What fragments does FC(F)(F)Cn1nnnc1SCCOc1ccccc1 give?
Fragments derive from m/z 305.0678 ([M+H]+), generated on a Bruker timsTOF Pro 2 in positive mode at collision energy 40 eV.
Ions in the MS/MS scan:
68.995 53
77.039 100
78.015 5
86.006 5
87.036 8
91.055 52
93.070 56
97.011 30
103.055 38
117.026 9
121.065 72
125.006 46
137.033 44
151.023 23
153.037 7
154.990 10
Ion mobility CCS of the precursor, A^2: 160.2
